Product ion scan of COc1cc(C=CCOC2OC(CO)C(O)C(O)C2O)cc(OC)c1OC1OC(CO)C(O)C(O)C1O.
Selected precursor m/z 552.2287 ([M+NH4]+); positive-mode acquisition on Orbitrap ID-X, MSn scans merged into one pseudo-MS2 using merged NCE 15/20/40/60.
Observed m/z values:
abundant [> 30 %]: m/z 161.060 [C10H9O2+]; 193.086 [C11H13O3+]; 105.070; 133.065 [C9H9O+]
less abundant [5–30 %]: m/z 103.054 [C8H7+]; 118.041 [C8H6O+]; 90.046 [C7H6+]; 115.054 [C9H7+]; 79.054; 77.039 [C6H5+]; 51.023 [C4H3+]; 89.039 [C7H5+]
